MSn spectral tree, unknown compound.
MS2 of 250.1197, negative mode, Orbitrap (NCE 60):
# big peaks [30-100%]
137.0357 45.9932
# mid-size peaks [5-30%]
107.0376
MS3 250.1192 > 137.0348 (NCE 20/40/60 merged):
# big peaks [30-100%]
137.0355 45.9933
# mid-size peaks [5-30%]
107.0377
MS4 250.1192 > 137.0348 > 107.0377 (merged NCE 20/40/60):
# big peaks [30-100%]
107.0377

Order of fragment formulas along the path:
C12H16N3O3- -(C6H11NO)-> C6H5N2O2- -(NO)-> C6H5NO-
Adduct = [M-H]-
Formula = C12H17N3O3
Class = Carboxylic acids and derivatives
Smiles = CC(C)CC(N)C(=O)Nc1ccc([N+](=O)[O-])cc1
